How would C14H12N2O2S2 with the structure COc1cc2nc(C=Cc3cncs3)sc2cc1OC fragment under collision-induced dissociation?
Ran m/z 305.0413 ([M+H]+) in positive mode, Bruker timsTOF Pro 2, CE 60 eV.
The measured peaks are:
mz: 96.0032 97.0109 125.0060 173.0295 189.0247 190.0318 199.0332 202.0325 205.0013 215.9936 218.0270 230.0271 234.0044 259.9859 261.9987 289.0098
RelativeIntensity: 22 26 27 22 21 21 19 22 31 54 29 23 41 27 100 28
CCS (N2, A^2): 170.8
